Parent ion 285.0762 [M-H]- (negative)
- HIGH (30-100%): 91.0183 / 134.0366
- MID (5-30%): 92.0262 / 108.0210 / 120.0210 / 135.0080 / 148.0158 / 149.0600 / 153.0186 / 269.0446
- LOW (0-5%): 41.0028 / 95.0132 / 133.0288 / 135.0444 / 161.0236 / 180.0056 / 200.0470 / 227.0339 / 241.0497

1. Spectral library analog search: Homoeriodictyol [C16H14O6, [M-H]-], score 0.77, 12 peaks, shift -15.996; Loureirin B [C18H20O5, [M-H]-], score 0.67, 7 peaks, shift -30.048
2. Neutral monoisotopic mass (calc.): 286.0841
3. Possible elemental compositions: C8H18N2O7S (0.0 ppm), C9H17ClF2N4S (+1.5 ppm), C16H14O5 (-2.3 ppm), C10H23O3PS2 (+3.0 ppm), C9H19FN2O3S2 (+4.8 ppm); 20 CHNOPSFCl formulas within 5 ppm
4. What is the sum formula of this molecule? C16H14O5
5. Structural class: Phenylpropanoids and polyketides > Linear 1,3-diarylpropanoids
6. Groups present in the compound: ketone; phenol; methoxy; benzene ring
7. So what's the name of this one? Homobutein
8. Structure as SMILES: COc1cc(C=CC(=O)c2ccc(O)cc2O)ccc1O
9. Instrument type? Orbitrap ID-X
10. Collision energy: 60% (normalized)
